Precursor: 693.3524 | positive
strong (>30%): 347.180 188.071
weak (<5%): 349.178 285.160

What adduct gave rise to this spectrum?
[2M+H]+
Predicted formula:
C19H26N2O2S
Connectivity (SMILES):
c12cc(C(=O)N3CCCCC(SCC)C3)ccc1N(C(C)=O)CC2
Instrument:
Bruker timsTOF Pro 2
CE:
40 eV
Collision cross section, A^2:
261.9
